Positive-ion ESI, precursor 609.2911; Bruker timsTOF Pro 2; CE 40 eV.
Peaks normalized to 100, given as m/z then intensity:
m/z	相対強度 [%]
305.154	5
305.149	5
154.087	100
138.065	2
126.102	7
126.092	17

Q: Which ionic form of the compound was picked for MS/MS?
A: [2M+H]+
Q: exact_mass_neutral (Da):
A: 304.1423
Q: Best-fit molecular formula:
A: C16H20N2O4
Q: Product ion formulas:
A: 305.149 C16H21N2O4+; 154.087 C8H12NO2+; 126.092 C7H12NO+
Q: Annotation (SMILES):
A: Cc1cc(NC(=O)CN2CCCCCC2=O)cc(C(=O)O)c1
